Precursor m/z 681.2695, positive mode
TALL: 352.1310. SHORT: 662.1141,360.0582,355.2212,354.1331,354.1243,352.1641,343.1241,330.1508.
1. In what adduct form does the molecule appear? [2M+Na]+
2. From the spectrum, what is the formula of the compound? C14H23N3O4S
3. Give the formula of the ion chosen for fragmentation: C28H46N6NaO8S2+
4. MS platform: Bruker timsTOF Pro 2
5. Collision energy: 20 eV
6. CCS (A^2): 244.3
